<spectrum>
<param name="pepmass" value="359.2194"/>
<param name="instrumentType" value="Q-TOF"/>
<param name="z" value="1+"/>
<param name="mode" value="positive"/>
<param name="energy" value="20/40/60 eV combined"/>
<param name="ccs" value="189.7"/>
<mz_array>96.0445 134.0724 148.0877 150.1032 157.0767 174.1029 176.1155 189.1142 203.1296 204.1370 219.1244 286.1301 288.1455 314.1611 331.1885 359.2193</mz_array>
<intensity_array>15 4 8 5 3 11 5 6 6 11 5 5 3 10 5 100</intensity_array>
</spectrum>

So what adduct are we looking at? [M+H]+. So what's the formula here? C18H26N6O2. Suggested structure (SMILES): Cc1cc(CNC(=O)c2nc(C)c(C)c(N3CCC(N(C)C)C3)n2)on1.
